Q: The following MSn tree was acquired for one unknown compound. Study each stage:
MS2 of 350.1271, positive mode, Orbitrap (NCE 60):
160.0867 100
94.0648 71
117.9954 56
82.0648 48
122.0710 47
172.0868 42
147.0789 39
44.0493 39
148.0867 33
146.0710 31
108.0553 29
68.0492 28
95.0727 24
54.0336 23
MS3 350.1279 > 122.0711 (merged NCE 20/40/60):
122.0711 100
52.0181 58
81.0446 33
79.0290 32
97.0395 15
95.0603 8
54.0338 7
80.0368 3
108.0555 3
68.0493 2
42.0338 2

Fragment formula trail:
C15H20N5O3S+ -(C9H12N2O3S)-> C6H8N3+
Which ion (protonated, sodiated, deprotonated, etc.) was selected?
[M+H]+
What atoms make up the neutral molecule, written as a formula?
C15H19N5O3S
Any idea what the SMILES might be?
Cc1noc(C)c1S(=O)(=O)N1CC2CN(c3cnccn3)CC2C1
